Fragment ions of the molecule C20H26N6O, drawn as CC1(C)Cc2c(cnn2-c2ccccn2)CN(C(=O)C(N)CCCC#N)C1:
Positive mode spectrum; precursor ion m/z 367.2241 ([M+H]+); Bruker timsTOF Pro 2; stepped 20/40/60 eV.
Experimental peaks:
strong (>30%): 172.0877 367.2245
medium (5-30%): 97.0763 145.0767 157.0642 214.1342 226.1339 243.1610
weak (<5%): 78.0338 118.0528 158.0713 170.0730 200.1191
Ion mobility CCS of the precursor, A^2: 184.2
